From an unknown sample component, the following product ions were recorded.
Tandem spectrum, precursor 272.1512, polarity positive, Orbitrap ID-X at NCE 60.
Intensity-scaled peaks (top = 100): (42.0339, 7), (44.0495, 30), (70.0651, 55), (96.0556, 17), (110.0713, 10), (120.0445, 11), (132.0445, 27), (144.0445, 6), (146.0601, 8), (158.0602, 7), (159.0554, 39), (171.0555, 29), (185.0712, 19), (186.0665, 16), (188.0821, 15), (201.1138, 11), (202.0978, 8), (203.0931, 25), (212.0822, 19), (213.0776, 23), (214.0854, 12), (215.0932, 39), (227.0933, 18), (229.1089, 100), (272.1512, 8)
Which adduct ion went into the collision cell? [M+H]+
What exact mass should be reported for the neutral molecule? 271.1433
What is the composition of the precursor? C14H18N5O+
Propose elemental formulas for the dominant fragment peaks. 229.1089 C12H13N4O+; 215.0932 C11H11N4O+; 171.0555 C10H7N2O+; 70.0651 C4H8N+; 44.0495 C2H6N+
Assign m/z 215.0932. C11H11N4O+
Which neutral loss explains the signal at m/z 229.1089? C2H5N
Formula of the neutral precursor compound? C14H17N5O
double_bond_equivalents: 9
Compound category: Pyridazines and derivatives
What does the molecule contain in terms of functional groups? phenol; secondary amine; aniline nitrogen; benzene ring; piperazine
Compound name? SMARCA-BD ligand 1 for Protac
Give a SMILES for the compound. C1CN(c2cc(-c3ccccc3O)nnc2N)CCN1
